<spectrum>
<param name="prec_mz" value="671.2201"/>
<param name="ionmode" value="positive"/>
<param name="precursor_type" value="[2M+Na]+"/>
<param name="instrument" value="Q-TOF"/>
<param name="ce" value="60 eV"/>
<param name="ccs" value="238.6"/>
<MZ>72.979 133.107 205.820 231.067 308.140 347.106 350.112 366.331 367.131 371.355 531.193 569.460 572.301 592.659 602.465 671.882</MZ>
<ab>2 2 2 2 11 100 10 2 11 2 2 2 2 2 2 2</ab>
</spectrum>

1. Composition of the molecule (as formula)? C15H20N2O4S
2. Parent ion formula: C30H40N4NaO8S2+
